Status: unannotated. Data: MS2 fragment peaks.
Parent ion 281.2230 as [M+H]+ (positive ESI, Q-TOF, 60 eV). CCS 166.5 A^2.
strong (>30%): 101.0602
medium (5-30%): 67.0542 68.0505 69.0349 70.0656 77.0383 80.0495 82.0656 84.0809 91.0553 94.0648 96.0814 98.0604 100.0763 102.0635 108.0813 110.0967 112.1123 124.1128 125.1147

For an [M+H]+ ion, the uncharged species has mass 281.2230 - 1.0073 = 280.2157 Da.
5 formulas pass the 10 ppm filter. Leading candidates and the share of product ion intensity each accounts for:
C9H28N8S -0.1 ppm, 17%
C13H29FN2O3 -1.8 ppm, 0%
C16H28N2O2 +2.3 ppm, 97%
C11H29ClN6 +5.4 ppm, 0%
C9H25FN8O +7.8 ppm, 47%
The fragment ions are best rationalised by C16H28N2O2 (delta +2.3 ppm, RDBE 4).
Observed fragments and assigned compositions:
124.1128 C8H14N+, loss of C8H15NO2
112.1123 C7H14N+, loss of C9H15NO2
110.0967 C7H12N+, loss of C9H17NO2
101.0602 C5H9O2+, loss of C11H20N2
98.0604 C5H8NO+, loss of C11H21NO
96.0814 C6H10N+, loss of C10H19NO2
80.0495 C5H6N+, loss of C11H23NO2
77.0383 C6H5+, loss of C10H24N2O2
70.0656 C4H8N+, loss of C12H21NO2
Structural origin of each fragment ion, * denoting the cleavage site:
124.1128 *C1CCCN(C2CC2)C1*
101.0602 *CCCC(=O)OC
96.0814 *CCCN(*)C1CC1
80.0495 *CCN(*)C1CC1
Everything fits methyl 4-(1-cyclopropyl-decahydro-1,6-naphthyridin-6-yl)butanoate, C16H28N2O2, SMILES COC(=O)CCCN1CCC2C(CCCN2C2CC2)C1.
Stereochemistry: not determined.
